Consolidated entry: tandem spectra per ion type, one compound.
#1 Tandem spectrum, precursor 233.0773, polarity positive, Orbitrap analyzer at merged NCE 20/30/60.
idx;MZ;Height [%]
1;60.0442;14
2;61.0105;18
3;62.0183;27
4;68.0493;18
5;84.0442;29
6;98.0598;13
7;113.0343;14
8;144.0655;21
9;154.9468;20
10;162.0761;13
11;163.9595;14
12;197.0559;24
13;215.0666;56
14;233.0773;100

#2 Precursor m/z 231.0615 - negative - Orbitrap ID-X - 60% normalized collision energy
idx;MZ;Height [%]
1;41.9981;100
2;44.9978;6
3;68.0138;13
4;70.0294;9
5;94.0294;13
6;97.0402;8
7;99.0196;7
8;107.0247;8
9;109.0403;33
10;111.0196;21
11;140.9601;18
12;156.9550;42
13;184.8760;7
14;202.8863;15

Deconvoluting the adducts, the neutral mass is 232.0700 from 233.0773 as [M+H]+; 232.0688 from 231.0615 as [M-H]-.
{"formula": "C8H12N2O6", "fragments": "from the [M+H]+ precursor, 215.0666 C8H11N2O5+; 197.0559 C8H9N2O4+; 144.0655 C6H10NO3+; 84.0442 C4H6NO+; 68.0493 C4H6N+", "name": "kifunensine", "smiles": "OC1C(O)C(CO)N2C(=O)C(=O)NC2C1O", "main_family": "Streptomycetaceae"}
